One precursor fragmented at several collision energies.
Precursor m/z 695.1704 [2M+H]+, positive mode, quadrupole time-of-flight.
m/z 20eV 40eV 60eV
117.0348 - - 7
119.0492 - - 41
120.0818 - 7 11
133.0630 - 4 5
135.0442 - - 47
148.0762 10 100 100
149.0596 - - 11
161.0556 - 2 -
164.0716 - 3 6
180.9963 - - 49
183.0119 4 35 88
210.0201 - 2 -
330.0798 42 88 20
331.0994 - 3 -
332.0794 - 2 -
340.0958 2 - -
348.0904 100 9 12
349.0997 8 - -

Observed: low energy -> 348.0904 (C17H18NO5S+) base peak; high energy -> 148.0762 (C9H10NO+) base peak.
FRAGMENTS	348.0904 C17H18NO5S+, 330.0798 C17H16NO4S+, 183.0119 C8H7O3S+, 180.9963 C8H5O3S+, 149.0596 C9H9O2+, 148.0762 C9H10NO+, 135.0442 C8H7O2+, 120.0818 C8H10N+
FORMULA	C17H17NO5S
SMILES	O=C(O)c1cccc(CCNS(=O)(=O)c2ccc3c(c2)CCO3)c1
NAME	3-[2-(2,3-dihydro-1-benzofuran-5-sulfonamido)ethyl]benzoic acid
